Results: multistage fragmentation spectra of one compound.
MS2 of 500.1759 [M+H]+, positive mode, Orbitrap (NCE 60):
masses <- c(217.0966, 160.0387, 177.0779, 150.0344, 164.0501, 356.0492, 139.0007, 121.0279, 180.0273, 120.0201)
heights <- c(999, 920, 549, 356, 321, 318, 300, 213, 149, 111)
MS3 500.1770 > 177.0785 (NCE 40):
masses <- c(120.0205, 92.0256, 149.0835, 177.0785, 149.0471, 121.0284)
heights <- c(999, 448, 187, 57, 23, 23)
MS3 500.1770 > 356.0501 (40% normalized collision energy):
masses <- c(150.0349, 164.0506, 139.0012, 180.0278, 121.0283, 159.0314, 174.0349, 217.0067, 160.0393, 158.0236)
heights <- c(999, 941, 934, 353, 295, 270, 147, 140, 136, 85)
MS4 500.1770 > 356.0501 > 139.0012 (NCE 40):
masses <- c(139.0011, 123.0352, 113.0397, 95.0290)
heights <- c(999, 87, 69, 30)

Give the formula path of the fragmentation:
C24H27FN5O4S+ -(C7H16N2O)-> C17H11FN3O3S+
Top-ranked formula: C24H26FN5O4S
Class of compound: Anilides
Which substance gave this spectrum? N-(2-FLUOROPHENYL)-5-[(4-{[3-(MORPHOLIN-4-YL)PROPYL]CARBAMOYL}PHENOXY)METHYL]-1,3,4-THIADIAZOLE-2-CARBOXAMIDE
Structure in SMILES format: O=C(NCCCN1CCOCC1)c1ccc(OCc2nnc(C(=O)Nc3ccccc3F)s2)cc1
